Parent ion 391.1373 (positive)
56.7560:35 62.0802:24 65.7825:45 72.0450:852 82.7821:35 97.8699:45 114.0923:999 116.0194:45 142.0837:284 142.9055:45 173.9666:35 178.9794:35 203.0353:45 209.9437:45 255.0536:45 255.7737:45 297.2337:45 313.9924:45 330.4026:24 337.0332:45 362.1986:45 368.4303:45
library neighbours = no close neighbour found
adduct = [M+Na]+
formula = C19H20N4O4
fragments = 114.0923 C6H12NO+; 72.0450 C3H6NO+
smiles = COc1ccc2nc(-c3noc(C4CCC(C(=O)N(C)C)O4)n3)ccc2c1
name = rac-(2R,5S)-5-[3-(6-methoxyquinolin-2-yl)-1,2,4-oxadiazol-5-yl]-N,N-dimethyloxolane-2-carboxamide
instrument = Bruker timsTOF Pro 2
collision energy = 60 eV
ccs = 192.6
